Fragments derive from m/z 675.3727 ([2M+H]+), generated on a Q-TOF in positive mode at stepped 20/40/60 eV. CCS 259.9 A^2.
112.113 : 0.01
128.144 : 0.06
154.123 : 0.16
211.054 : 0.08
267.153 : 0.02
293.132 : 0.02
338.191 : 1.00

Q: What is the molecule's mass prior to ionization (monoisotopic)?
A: 337.1824
Q: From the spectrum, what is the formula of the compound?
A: C17H27N3O2S
Q: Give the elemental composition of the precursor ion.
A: C34H55N6O4S2+
Q: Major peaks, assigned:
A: 154.123 C9H16NO+, 128.144 C8H18N+
Q: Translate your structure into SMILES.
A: CCNC(=O)c1cc(NC(=O)N2CCC(C(C)C)CC2)c(C)s1
Q: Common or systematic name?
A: N-[5-(ethylcarbamoyl)-2-methylthiophen-3-yl]-4-(propan-2-yl)piperidine-1-carboxamide
